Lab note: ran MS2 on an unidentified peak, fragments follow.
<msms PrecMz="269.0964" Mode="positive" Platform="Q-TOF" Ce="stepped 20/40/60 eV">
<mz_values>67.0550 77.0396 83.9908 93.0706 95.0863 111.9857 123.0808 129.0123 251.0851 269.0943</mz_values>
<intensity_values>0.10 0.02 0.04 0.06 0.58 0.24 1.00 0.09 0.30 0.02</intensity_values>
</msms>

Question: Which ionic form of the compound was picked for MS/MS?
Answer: [M+H]+
Question: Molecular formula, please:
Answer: C12H16N2O3S
Question: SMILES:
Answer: O=C(NC1CCCCCC1C(=O)O)c1cscn1
